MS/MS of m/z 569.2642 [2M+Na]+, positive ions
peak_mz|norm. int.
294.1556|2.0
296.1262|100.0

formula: C16H19NO3
fragments: 296.1262 C16H19NNaO3+
instrument: Bruker timsTOF Pro 2
collision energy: 20 eV
ccs: 219.6
